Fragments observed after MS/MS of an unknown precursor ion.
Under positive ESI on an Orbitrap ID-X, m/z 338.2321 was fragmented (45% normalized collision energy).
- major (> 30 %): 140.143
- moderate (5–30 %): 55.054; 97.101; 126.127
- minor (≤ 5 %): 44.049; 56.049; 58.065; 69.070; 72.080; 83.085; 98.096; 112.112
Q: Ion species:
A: [M+H]+
Q: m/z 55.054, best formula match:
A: C4H7+
Q: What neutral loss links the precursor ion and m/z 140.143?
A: C10H14O4
Q: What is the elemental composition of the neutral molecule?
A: C19H31NO4
Q: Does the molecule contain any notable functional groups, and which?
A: methoxy; tertiary amine; benzene ring; piperidine
Q: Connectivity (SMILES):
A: COc1cccc(OC)c1OCCOCCN1CC(C)CC(C)C1
Q: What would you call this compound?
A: 1-[2-[2-(2,6-dimethoxyphenoxy)ethoxy]ethyl]-3,5-dimethylpiperidine
